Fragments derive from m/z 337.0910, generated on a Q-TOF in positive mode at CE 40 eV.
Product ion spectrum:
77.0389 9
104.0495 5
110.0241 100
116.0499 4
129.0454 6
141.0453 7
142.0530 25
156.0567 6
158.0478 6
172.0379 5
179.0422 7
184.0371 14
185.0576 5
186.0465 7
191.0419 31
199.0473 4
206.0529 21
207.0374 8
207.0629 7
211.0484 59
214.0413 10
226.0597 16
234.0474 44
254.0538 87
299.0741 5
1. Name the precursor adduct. [M+H]+
2. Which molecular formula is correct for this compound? C15H11F3N4O2
3. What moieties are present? amide, benzene ring, pyrazole, trifluoromethyl
4. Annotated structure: c1ccccc1-n1ncc(NC(=O)c2cc(C)on2)c1C(F)(F)F
